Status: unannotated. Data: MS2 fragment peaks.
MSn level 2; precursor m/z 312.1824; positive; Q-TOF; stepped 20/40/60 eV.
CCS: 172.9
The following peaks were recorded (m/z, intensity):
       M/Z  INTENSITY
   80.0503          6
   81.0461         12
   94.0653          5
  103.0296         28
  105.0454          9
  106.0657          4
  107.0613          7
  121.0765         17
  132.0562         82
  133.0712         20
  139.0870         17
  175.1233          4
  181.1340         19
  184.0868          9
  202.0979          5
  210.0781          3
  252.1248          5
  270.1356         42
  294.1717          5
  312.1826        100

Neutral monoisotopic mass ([M+H]+): 312.1824 - 1.0073 = 311.1751 Da
The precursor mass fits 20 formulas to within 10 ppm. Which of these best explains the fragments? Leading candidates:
C17H21N5O +1.6 ppm, 89%
C14H22FN5O2 -2.0 ppm, 72%
C15H26N3O2P -3.7 ppm, 87%
C14H25N5OS -9.2 ppm, 66%
Note: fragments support C17H21N5O best. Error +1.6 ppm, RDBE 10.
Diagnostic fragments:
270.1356 C14H16N5O+, loss of propene (C3H6)
181.1340 C10H17N2O+, loss of C7H5N3
132.0562 C7H6N3+, loss of C10H16N2O
121.0765 C7H9N2+, loss of C10H13N3O
103.0296 C6H3N2+, loss of C11H19N3O
Compound: CC(C)n1cc(C2CN(c3cccc(C#N)n3)CC2CO)cn1; Formula: C17H21N5O
